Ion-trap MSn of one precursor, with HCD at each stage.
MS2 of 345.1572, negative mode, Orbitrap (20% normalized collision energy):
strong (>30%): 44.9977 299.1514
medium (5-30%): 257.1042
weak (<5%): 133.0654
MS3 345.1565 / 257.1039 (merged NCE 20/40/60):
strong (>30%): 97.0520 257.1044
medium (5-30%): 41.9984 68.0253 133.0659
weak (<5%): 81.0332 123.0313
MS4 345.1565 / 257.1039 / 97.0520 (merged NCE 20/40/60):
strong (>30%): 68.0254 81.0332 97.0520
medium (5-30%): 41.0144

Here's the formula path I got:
C17H21N4O4-, minus C4H8O2 gives C13H13N4O2-, minus C10H8O2 gives C3H5N4-
Adduct	[M+HCOO]-
Formula	C16H20N4O2
Name	N-{[4-(propan-2-yl)-4H-1,2,4-triazol-3-yl]methyl}-3,4-dihydro-2H-1-benzopyran-4-carboxamide
Smiles	CC(C)n1cnnc1CNC(=O)C1CCOc2ccccc21
